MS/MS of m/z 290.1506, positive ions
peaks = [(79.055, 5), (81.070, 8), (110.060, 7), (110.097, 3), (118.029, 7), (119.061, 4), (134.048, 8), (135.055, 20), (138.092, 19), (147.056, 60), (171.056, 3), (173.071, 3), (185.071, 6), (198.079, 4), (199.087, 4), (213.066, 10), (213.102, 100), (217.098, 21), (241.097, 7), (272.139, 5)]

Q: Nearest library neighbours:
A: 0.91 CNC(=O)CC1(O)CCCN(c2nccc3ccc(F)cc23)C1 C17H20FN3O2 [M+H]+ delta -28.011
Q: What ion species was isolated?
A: [M+H]+
Q: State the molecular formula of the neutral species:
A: C15H19N3O3
Q: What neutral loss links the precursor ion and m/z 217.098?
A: C3H7NO
Q: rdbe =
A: 8
Q: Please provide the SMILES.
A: CNC(=O)CC1(O)CCCN(c2nccc3occc23)C1
Q: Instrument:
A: Bruker timsTOF Pro 2
Q: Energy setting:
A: 40 eV
Q: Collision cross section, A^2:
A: 161.4
